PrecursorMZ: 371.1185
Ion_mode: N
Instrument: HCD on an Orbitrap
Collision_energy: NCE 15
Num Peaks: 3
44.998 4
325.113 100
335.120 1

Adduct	[M+HCOO]-
Formula	C17H18N4OS
Precursor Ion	C18H19N4O3S-
Fragments	325.113 C17H17N4OS-
Smiles	O=C(NC1CCN(c2nccs2)CC1)c1ccc2cc[nH]c2c1
